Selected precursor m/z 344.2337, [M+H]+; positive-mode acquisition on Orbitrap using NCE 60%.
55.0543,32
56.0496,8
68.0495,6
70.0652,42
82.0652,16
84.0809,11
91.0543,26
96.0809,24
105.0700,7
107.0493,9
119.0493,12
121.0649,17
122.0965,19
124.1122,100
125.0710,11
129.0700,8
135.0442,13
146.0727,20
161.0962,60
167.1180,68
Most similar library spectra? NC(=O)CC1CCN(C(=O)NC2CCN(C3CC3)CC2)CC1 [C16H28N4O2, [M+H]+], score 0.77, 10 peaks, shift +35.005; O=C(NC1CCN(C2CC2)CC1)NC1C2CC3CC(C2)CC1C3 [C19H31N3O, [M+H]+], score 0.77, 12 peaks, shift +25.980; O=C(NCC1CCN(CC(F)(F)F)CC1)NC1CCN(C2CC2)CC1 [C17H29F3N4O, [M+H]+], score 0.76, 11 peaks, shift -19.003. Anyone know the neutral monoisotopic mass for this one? 343.2260. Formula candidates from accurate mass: C13H29N9S (-0.7 ppm), C11H31FN7O2P (+1.0 ppm), C20H29N3O2 (+1.3 ppm), C15H32F3N3S (-1.4 ppm); 12 CHNOPSFCl formulas within 5 ppm. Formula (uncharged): C20H29N3O2. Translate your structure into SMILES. COc1ccc(C2CCN(C(=O)NC3CCN(C4CC4)CC3)C2)cc1. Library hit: N-(1-cyclopropylpiperidin-4-yl)-3-(4-methoxyphenyl)pyrrolidine-1-carboxamide.
